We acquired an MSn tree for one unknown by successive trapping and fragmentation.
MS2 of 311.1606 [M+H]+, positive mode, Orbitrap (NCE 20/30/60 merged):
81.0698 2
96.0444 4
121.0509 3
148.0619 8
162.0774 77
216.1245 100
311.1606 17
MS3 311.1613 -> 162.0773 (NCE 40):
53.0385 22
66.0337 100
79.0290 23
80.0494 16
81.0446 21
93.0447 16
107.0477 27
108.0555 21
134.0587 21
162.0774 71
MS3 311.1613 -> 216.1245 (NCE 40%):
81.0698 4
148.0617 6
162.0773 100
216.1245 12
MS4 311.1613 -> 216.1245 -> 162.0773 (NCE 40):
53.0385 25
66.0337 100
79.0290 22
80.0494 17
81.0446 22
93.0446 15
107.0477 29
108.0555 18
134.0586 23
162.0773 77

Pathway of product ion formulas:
C16H19N6O+ -(C9H11NO)-> C7H8N5+
C16H19N6O+ -(C5H5NO)-> C11H14N5+ -(C4H6)-> C7H8N5+
Formula: C16H18N6O
Smiles: c1cc(OCC2CCCN(c3ccc4nncn4n3)C2)ccn1
